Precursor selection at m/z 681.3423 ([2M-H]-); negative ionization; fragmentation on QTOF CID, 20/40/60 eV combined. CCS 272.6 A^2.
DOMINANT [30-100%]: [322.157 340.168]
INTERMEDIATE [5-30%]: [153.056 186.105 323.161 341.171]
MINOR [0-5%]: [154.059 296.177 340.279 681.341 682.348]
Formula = C19H23N3O3
Fragments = 340.168 C19H22N3O3-, 322.157 C19H20N3O2-, 296.177 C18H22N3O-, 186.105 C11H12N3-, 153.056 C8H9O3-
Smiles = Cc1cc(C)n(-c2cccc(NC(=O)C3CCC(C(=O)O)CC3)c2)n1
